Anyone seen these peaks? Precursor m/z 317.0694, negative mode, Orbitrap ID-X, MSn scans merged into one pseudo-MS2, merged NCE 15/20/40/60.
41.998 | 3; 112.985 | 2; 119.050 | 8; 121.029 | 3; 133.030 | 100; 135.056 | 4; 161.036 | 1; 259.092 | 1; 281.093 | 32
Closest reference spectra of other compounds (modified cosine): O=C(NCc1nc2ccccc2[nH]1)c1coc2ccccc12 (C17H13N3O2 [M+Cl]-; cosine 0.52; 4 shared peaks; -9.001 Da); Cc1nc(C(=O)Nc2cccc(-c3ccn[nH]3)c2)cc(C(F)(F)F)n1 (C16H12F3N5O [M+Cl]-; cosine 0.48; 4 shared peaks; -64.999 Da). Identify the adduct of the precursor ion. [M+Cl]-. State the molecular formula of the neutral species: C16H14N2O3. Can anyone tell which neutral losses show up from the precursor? ClH (hydrogen chloride) to 281.093. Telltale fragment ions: 41.998 = cyanate. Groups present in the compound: amide, benzene ring. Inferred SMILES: c1(NC(=O)C2COc3ccccc32)cccc(C(N)=O)c1. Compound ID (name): N-(3-carbamoylphenyl)-2,3-dihydro-1-benzofuran-3-carboxamide.
